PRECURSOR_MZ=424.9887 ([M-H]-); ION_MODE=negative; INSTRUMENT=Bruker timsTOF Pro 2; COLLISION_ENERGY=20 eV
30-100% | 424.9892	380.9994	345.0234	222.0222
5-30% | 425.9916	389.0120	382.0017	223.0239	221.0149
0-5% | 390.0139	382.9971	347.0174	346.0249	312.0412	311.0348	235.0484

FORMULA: C16H12Cl2N4O4S
SMILES: c1ccc(Cl)c(CSc2nc3nc(O)c(CCC(=O)O)nc3c(=O)[nH]2)c1Cl
